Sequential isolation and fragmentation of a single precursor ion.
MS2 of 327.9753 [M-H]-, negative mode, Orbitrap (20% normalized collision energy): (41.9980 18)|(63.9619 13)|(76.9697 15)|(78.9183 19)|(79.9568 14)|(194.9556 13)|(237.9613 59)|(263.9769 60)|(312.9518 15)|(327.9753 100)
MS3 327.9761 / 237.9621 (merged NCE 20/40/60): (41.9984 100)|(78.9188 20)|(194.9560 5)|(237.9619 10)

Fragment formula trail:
C11H11BrN3O2S-, minus C3H6OS gives C8H5BrN3O-
FORMULA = C11H12BrN3O2S
SMILES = C[S+]([O-])CCNC(=O)c1ccc2c(Br)cnn2c1
NAME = 3-bromo-N-(2-methanesulfinylethyl)pyrazolo[1,5-a]pyridine-6-carboxamide
